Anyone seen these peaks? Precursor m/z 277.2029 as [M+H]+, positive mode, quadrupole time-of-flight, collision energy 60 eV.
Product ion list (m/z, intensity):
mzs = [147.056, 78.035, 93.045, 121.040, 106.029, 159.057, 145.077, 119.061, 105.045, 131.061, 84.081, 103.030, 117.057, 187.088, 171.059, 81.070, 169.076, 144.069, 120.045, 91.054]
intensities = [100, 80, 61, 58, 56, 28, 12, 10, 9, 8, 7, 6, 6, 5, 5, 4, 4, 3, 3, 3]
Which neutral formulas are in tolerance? C15H24N4O (+2.2 ppm), C13H29N2O2P (-3.8 ppm), C14H29ClN2O (-4.4 ppm); 8 CHNOPSFCl formulas within 10 ppm. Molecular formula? C15H24N4O. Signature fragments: 84.081 = tetrahydropyridinium (piperidine type). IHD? 6. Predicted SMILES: CC1(C)CC(Nc2ncccc2C(N)=O)CC(C)(C)N1.
